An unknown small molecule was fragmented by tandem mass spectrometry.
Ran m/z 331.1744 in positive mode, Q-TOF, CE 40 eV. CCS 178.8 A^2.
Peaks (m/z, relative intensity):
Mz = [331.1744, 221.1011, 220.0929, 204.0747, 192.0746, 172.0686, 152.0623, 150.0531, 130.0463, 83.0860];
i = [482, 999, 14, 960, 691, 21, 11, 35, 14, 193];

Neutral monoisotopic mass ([M+H]+): 331.1744 - 1.0073 = 330.1671 Da
Formula: C15H21F3N4O, +1.1 ppm, RDBE 6 (one of 44 candidates at 10 ppm).
Product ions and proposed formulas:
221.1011 C8H12F3N4+, loss of C7H10O
204.0747 C8H9F3N3+, loss of C7H13NO
192.0746 C7H9F3N3+, loss of C8H13NO
83.0860 C6H11+, loss of C9H11F3N4O
Fragments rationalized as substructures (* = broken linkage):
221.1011 *NCc1nnc2n1CCC(C(F)(F)F)C2
204.0747 *Cc1nnc2n1CCC(C(F)(F)F)C2
192.0746 *c1nnc2n1CCC(C(F)(F)F)C2
83.0860 *C1CCCCC1
Final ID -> O=C(NCc1nnc2n1CCC(C(F)(F)F)C2)C1CCCCC1 | C15H21F3N4O
